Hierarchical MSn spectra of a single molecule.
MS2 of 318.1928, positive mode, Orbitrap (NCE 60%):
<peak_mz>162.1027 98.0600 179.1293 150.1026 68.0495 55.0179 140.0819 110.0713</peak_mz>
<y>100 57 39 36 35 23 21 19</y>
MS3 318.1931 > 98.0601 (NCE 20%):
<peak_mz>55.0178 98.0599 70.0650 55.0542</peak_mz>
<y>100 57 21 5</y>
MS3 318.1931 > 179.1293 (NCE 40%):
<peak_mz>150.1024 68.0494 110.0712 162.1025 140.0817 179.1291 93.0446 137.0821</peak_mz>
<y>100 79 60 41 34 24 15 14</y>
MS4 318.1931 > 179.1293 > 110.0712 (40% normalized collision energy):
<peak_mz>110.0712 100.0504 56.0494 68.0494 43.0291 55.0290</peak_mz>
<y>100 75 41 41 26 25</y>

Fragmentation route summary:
C16H24N5O2+ -(C11H16N4O)-> C5H8NO+
C16H24N5O2+ -(C7H9NO2)-> C9H15N4+ -(C4H7N)-> C5H8N3+
Adduct: [M+H]+. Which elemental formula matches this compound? C16H23N5O2. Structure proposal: O=C(CC1CCCC(=O)N1)NCc1nnc(C2CC2)n1C1CC1.
